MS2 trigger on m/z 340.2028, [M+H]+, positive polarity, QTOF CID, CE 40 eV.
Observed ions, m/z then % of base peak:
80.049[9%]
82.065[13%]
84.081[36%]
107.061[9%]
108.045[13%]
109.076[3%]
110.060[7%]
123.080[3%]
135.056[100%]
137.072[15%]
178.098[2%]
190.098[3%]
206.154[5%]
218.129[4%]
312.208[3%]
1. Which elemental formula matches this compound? C20H25N3O2
2. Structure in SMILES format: CCc1ncncc1C(=O)N1CCC(Oc2ccc(C)c(C)c2)CC1
3. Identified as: 5-[4-(3,4-dimethylphenoxy)piperidine-1-carbonyl]-4-ethylpyrimidine
